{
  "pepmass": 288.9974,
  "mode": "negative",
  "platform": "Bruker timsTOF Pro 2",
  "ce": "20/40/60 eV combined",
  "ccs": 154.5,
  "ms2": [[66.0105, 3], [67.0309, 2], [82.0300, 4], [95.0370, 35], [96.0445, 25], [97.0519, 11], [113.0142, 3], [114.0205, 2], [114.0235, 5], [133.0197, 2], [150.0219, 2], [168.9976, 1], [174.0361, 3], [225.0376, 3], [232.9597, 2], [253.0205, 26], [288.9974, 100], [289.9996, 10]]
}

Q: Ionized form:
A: [M-H]-
Q: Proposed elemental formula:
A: C9H8ClFN4O2S
Q: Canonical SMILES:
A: Cn1ncnc1NS(=O)(=O)c1ccc(F)cc1Cl
